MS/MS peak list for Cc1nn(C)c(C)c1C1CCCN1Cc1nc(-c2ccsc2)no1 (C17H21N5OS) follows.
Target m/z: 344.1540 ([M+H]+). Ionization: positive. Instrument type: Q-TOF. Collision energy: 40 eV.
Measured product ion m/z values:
"mz","Relative intensity"
"81.0496","6"
"82.0656","54"
"97.0779","11"
"123.0910","63"
"124.1004","7"
"137.0177","65"
"137.1044","9"
"147.0916","8"
"163.1237","100"
"172.0871","12"
"173.0987","7"
"177.0473","19"
"192.1509","14"
"206.0734","19"
Ion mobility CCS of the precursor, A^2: 170.9
